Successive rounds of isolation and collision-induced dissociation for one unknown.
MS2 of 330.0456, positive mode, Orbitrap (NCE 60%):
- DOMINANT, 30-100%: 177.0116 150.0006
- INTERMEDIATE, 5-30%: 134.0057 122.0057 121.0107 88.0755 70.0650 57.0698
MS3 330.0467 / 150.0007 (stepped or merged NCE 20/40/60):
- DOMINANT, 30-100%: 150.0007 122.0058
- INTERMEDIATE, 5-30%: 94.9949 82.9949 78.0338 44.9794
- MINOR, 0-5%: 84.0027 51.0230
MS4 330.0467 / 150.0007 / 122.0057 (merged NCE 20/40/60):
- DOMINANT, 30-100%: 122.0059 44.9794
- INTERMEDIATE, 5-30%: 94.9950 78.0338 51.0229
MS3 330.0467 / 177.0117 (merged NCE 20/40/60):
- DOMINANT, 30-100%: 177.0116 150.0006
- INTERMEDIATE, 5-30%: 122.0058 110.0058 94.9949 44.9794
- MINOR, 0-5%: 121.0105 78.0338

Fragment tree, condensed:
C16H13ClN3OS+, minus C8H8ClN gives C8H5N2OS+
{"adduct": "[M+H-H2O]+", "formula": "C16H14ClN3O2S", "smiles": "O=C(NCC(O)c1cccc(Cl)c1)c1cn[nH]c1-c1ccsc1"}
